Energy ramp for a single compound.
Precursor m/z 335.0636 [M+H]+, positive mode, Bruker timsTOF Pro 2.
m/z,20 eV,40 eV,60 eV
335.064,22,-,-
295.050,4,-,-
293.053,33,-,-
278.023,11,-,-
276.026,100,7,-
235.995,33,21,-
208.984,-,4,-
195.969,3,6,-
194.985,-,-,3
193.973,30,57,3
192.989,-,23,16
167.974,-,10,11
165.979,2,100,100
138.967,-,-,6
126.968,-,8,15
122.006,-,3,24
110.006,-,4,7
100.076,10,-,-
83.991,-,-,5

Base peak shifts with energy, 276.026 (C12H10N3OS2+) first, then 165.979 (C7H4NS2+) at the top of the ramp.
1. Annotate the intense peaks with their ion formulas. 293.053 C12H13N4OS2+; 276.026 C12H10N3OS2+; 235.995 C9H6N3OS2+; 165.979 C7H4NS2+
2. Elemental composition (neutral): C14H14N4O2S2
3. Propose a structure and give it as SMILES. CC(=O)NC(C)(C)c1noc(-c2cnc(-c3ccsc3)s2)n1
